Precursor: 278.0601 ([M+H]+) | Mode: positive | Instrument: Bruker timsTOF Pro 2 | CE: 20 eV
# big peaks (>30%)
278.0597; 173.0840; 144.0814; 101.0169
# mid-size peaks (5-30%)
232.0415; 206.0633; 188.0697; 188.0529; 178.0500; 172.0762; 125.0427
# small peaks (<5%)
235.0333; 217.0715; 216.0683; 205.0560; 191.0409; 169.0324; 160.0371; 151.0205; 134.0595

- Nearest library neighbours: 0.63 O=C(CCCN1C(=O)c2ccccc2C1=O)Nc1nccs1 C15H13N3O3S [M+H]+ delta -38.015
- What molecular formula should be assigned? C12H11N3O3S
- Annotated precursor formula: C12H12N3O3S+
- Write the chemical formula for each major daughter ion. 178.0500 C9H8NO3+, 134.0595 C8H8NO+, 101.0169 C3H5N2S+
- double_bond_equivalents: 9
- SMILES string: OC(=O)c1ccc(NC(=O)c2snnc2C)c(C)c1
